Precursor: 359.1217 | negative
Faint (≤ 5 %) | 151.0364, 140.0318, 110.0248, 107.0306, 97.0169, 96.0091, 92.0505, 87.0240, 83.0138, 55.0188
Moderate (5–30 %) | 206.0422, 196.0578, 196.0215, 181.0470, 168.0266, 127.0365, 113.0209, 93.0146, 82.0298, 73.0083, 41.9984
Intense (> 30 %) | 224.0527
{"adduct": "[M-H]-", "neutral_mass": "360.1285", "candidate_formulas": "C10H20F3N6O3P (+0.9 ppm), C19H18F2N2O3 (+1.2 ppm), C13H20N4O8 (+2.4 ppm); 47 CHNOPSFCl formulas within 5 ppm", "formula": "C19H18F2N2O3", "diagnostic_ions": "41.9984 = cyanate", "rdbe": "11", "groups": "amide, lactam, methoxy, benzene ring, aryl fluoride", "smiles": "c1c(F)cc(F)cc1CNC(=O)C1CC(=O)N(c2ccc(OC)cc2)C1", "instrument": "Orbitrap ID-X, MSn scans merged into one pseudo-MS2", "collision_energy": "stepped or merged NCE 15/20/40/60"}
